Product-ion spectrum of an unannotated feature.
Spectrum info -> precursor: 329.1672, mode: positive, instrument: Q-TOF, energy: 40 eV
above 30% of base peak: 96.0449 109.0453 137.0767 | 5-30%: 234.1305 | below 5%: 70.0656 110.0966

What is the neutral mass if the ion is [M+H]+? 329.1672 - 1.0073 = 328.1599 Da.
Of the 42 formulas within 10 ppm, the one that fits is C19H21FN2O2 (+3.7 ppm, RDBE 10).
Assign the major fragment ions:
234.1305 C14H17FNO+, loss of C5H5NO
137.0767 C9H10F+, loss of C10H12N2O2
109.0453 C7H6F+, loss of C12H16N2O2; fluorobenzyl
96.0449 C5H6NO+, loss of C14H16FNO
Fragment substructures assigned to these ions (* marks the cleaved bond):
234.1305 *C1CCN(C(=O)C(C)(C)c2cccc(F)c2)C1
137.0767 *C(C)(C)c1cccc(F)c1
96.0449 *Oc1cccnc1
Answer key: 2-(3-fluorophenyl)-2-methyl-1-[3-(pyridin-3-yloxy)pyrrolidin-1-yl]propan-1-one (C19H21FN2O2); SMILES c1(OC2CCN(C(=O)C(C)(C)c3cccc(F)c3)C2)cccnc1
